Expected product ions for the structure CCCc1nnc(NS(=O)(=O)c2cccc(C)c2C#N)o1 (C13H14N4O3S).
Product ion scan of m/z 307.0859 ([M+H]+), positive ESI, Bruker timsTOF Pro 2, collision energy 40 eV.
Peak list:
Dominant: m/z 111.0554 [C5H7N2O+], 116.0499 [C8H6N+], 69.0086 [C2HN2O+], 127.0353
Intermediate: m/z 89.0389 [C7H5+], 95.0129
Minor: m/z 68.0500, 99.0430, 70.0287, 144.0550, 104.0500 [C7H6N+]
